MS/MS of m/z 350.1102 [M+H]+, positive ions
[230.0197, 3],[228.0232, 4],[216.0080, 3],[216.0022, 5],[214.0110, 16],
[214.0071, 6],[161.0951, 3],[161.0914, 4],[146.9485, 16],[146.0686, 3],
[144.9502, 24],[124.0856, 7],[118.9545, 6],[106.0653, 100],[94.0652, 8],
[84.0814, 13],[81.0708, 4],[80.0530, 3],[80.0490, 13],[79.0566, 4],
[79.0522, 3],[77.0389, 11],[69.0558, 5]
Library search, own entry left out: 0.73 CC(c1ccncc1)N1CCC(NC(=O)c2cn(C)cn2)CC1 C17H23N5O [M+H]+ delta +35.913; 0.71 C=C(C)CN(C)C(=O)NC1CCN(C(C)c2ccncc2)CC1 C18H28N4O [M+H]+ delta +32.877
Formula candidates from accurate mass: C15H19N5OS2 (-0.5 ppm), C10H19F4N5S2 (+3.2 ppm), C17H20ClN3OS (+3.9 ppm), C20H16FN3S (-5.7 ppm), C11H19N5O6S (-7.7 ppm); 87 CHNOPSFCl formulas within 10 ppm
Candidate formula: C17H20ClN3OS
Determine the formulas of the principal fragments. 144.9502 C5H2ClOS+; 106.0653 C7H8N+; 94.0652 C6H8N+; 84.0814 C5H10N+; 81.0708 C6H9+; 80.0490 C5H6N+; 77.0389 C6H5+; 69.0558 C4H7N+
Connectivity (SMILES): CC(c1ccncc1)N1CCC(NC(=O)c2ccc(Cl)s2)CC1
Name: 5-chloro-N-{1-[1-(pyridin-4-yl)ethyl]piperidin-4-yl}thiophene-2-carboxamide
Which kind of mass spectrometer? Bruker timsTOF Pro 2
Energy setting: 40 eV
CCS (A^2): 188.5
